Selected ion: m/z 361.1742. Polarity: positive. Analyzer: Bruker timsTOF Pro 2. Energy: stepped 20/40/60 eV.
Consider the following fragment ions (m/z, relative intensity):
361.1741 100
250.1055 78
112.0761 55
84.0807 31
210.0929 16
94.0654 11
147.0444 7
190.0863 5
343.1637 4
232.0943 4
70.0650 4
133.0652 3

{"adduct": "[M+H]+", "formula": "C17H23F3N2O3", "name": "N-{2-hydroxy-3-[2-(trifluoromethyl)phenoxy]propyl}-N-methylpiperidine-4-carboxamide", "smiles": "CN(CC(O)COc1ccccc1C(F)(F)F)C(=O)C1CCNCC1"}
